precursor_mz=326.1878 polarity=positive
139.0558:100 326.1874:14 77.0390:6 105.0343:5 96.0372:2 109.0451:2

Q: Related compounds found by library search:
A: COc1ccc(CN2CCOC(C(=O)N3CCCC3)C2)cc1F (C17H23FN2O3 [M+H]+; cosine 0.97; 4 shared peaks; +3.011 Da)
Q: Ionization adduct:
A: [M+H]+
Q: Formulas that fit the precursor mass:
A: C16H24FN3O3 (+1.1 ppm), C11H25ClFN7O (+3.7 ppm), C15H29ClFNO3 (-4.5 ppm), C16H27ClF3N (+6.5 ppm); 26 CHNOPSFCl formulas within 10 ppm
Q: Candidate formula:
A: C16H24FN3O3
Q: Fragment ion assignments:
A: 139.0558 C8H8FO+, 77.0390 C6H5+
Q: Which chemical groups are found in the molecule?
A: amide; methoxy; tertiary amine; benzene ring; morpholine; aryl fluoride
Q: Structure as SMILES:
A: COc1ccc(CN(CC(N)=O)CC2CN(C)CCO2)cc1F
Q: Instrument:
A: Bruker timsTOF Pro 2
Q: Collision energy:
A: stepped 20/40/60 eV
Q: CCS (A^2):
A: 170.3
